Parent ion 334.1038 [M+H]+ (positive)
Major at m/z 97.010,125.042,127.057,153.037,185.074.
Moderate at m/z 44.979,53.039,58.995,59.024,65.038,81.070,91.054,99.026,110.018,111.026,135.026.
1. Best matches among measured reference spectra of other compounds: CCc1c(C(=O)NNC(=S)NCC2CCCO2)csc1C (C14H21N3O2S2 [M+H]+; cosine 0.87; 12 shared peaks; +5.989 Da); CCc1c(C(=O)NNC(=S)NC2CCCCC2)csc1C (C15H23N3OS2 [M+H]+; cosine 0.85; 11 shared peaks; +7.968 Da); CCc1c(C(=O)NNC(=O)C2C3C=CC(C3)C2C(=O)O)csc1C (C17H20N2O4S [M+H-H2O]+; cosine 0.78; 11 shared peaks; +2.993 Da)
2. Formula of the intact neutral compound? C16H19N3OS2
3. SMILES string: CCc1c(C(=O)NNC(=S)NCc2ccccc2)csc1C
4. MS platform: Orbitrap ID-X, MSn scans merged into one pseudo-MS2
5. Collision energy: stepped or merged NCE 15/20/40/60
